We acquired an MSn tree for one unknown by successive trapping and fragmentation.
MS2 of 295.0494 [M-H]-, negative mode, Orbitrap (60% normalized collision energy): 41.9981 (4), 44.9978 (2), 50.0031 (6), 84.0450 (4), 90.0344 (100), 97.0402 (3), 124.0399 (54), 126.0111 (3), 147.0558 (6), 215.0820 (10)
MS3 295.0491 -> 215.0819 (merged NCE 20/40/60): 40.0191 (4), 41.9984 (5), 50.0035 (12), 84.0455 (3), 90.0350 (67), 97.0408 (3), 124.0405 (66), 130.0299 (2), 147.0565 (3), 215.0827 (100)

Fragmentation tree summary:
C13H12ClN2O4- -(CHClO2)-> C12H11N2O2-
{"formula": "C13H13ClN2O4", "smiles": "O=C(CNC(=O)C1CC1)Nc1ccc(Cl)c(C(=O)O)c1"}
